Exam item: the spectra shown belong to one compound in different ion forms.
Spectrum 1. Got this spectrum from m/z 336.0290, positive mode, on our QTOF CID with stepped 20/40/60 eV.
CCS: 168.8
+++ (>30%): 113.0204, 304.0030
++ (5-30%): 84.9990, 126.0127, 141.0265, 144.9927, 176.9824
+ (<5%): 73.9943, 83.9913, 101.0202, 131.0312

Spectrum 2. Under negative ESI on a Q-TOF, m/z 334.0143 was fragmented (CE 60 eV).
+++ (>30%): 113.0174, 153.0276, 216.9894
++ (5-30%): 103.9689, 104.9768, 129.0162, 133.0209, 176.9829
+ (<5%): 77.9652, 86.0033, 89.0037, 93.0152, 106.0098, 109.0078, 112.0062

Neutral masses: 335.0217 from 336.0290 as [M+H]+; 335.0216 from 334.0143 as [M-H]-.
Deduce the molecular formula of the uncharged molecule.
C11H11F2N3O3S2
Which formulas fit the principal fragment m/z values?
from the [M+H]+ precursor, 304.0030 C10H8F2N3O2S2+
Write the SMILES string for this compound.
COC(C)c1nsc(NS(=O)(=O)c2ccc(F)c(F)c2)n1
